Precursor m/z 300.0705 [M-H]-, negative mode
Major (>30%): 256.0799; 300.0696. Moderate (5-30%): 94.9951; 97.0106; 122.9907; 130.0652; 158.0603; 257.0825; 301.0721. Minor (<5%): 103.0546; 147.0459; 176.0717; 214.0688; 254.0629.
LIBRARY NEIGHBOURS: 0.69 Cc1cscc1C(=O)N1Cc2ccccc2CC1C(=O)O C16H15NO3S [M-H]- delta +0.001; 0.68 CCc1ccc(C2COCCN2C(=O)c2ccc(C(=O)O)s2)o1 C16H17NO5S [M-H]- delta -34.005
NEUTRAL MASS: 301.0773
FORMULA: C16H15NO3S
SMILES: c1cc2c(c(C(=O)O)c1)CN(C(=O)Cc1ccsc1)CC2
INSTRUMENT: Bruker timsTOF Pro 2
COLLISION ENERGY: stepped 20/40/60 eV
CCS: 179.7
